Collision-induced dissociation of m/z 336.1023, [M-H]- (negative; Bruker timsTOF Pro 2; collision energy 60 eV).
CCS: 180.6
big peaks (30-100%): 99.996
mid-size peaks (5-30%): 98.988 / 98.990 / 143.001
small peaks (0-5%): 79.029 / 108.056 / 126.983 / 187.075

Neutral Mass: 337.1106
Precursor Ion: C15H16ClFN5O-
Fragments: 143.001 C5H4ClN2O-, 108.056 C5H6N3-, 99.996 C4H3ClN-, 98.988 C4H2ClN-, 79.029 C4H3N2-
Formula: C15H17ClFN5O
Smiles: c1ncncc1CN1CC(F)CC1CNC(=O)c1cc(Cl)c[nH]1
